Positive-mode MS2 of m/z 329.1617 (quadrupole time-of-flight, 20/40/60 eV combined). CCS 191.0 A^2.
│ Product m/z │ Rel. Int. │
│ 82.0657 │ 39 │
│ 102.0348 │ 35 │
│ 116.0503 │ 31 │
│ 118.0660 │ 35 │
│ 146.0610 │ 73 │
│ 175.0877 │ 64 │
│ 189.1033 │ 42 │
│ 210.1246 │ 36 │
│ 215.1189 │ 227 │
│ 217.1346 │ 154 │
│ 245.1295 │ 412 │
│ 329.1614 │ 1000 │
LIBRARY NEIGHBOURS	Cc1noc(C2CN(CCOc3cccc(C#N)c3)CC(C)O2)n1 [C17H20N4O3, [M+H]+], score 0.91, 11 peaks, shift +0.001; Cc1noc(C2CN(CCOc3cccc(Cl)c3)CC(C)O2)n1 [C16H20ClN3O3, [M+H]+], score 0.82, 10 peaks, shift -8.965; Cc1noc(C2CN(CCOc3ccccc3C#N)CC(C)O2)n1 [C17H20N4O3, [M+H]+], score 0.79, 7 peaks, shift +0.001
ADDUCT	[M+H]+
CANDIDATE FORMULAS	C14H21FN4O4 (-0.8 ppm), C17H20N4O3 (+2.7 ppm), C12H21ClN8O (+5.3 ppm), C12H20F4N4O2 (+6.7 ppm); 43 CHNOPSFCl formulas within 10 ppm
FORMULA	C17H20N4O3
FRAGMENTS	245.1295 C14H17N2O2+, 217.1346 C13H17N2O+, 215.1189 C13H15N2O+, 210.1246 C10H16N3O2+, 189.1033 C11H13N2O+, 175.0877 C10H11N2O+, 146.0610 C9H8NO+, 82.0657 C5H8N+
RDBE	10
SMILES	c1(C#N)ccc(OCCN2CC(C)OC(c3nc(C)no3)C2)cc1
NAME	4-{2-[(2R,6R)-2-methyl-6-(3-methyl-1,2,4-oxadiazol-5-yl)morpholin-4-yl]ethoxy}benzonitrile
